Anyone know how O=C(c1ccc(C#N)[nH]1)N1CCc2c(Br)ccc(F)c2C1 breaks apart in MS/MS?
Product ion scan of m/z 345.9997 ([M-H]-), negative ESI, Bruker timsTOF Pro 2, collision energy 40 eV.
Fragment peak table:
325.995:8[C15H9BrN3O-] 298.983:17[C14H8BrN2O-] 246.068:8[C15H8N3O-] 239.060:2 231.041:2 148.055:5 146.036:5[C7H4N3O-] 116.025:100[C6H2N3-] 91.030:39[C5H3N2-] 90.022:11[C5H2N2-] 89.014:3[C5HN2-] 78.920:81[Br-]
